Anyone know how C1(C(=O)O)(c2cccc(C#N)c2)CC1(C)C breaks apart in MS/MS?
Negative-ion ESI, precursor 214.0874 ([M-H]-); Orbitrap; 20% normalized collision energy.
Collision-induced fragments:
154.0655 9
168.0811 92
170.0967 100
